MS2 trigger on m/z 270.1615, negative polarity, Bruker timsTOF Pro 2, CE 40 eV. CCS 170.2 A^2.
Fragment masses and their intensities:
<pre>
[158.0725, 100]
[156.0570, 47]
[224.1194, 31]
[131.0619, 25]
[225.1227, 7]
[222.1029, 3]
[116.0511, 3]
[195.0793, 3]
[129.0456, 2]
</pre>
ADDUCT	[M-H]-
FORMULA	C16H21N3O
RDBE	8
GROUPS	aniline nitrogen, benzene ring, pyrimidine
SMILES	CCOC1CCCC1Nc1ncnc2ccc(C)cc12
